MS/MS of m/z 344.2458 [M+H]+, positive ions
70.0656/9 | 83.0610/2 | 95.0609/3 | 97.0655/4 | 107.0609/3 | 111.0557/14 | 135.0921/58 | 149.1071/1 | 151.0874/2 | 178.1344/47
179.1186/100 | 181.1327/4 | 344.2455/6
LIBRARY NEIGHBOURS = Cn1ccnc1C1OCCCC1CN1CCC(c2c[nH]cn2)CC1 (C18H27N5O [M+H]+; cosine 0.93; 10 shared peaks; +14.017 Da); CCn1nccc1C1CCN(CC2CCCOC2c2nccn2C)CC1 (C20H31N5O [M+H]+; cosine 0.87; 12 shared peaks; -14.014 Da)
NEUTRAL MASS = 343.2372
CANDIDATE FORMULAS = C16H30FN5O2 (+0.5 ppm), C13H31F2N5O3 (-2.8 ppm), C11H31ClFN9 (+3.0 ppm), C19H29N5O (+3.8 ppm), C19H37NS2 (+5.2 ppm); 10 CHNOPSFCl formulas within 10 ppm
FORMULA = C19H29N5O
FRAGMENTS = 179.1186 C10H15N2O+; 178.1344 C10H16N3+; 135.0921 C8H11N2+; 111.0557 C5H7N2O+; 70.0656 C4H8N+
RDBE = 8
SMILES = Cn1cc(C2CCN(CC3CCCOC3c3nccn3C)CC2)cn1
INSTRUMENT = Bruker timsTOF Pro 2
COLLISION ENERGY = 40 eV
CCS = 186.1
